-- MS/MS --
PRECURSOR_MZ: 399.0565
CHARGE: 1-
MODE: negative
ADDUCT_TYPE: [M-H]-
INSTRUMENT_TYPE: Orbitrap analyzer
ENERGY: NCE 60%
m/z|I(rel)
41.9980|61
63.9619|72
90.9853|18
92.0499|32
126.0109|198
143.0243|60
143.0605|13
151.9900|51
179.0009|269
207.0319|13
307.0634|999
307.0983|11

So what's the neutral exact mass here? 400.0648
Deduce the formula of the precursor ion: C20H16ClN2O3S-
Peak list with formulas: 307.0634 C18H12ClN2O-, 179.0009 C8H4ClN2O-, 126.0109 C6H5ClN-
What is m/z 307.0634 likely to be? C18H12ClN2O-
Which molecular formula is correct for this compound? C20H17ClN2O3S
Determine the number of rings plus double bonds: 13
2D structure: O=C(Nc1ccc(Cl)c(N2CCCS2(=O)=O)c1)c1cccc2ccccc12
